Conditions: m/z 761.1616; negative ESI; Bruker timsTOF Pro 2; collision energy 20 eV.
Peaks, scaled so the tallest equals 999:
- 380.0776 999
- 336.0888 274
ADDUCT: [2M-H]-
FORMULA: C18H17F2NO4S
